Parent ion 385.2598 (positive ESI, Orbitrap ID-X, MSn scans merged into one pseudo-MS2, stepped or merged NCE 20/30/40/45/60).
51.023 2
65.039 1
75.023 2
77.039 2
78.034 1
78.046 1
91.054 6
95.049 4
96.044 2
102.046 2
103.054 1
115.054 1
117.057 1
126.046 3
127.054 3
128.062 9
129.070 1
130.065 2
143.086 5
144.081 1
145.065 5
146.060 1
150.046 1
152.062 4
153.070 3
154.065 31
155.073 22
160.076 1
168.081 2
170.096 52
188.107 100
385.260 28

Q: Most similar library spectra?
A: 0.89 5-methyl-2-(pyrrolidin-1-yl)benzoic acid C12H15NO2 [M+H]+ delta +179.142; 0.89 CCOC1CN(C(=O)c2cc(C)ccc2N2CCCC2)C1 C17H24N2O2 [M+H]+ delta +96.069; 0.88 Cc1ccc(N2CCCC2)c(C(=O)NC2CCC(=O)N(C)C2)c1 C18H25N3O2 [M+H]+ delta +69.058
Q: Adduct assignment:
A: [M+H]+
Q: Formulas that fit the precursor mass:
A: C22H32N4O2 (0.0 ppm), C18H37FO7 (+0.5 ppm), C19H33FN4O3 (-3.0 ppm), C20H37N2O3P (-4.3 ppm); 20 CHNOPSFCl formulas within 5 ppm
Q: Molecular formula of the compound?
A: C22H32N4O2
Q: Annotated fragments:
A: 188.107 C12H14NO+, 170.096 C12H12N+, 155.073 C11H9N+, 154.065 C11H8N+, 128.062 C10H8+
Q: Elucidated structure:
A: Cc1ccc(N2CCCC2)c(C(=O)NC2CCN(C3CCN(C)C3=O)CC2)c1
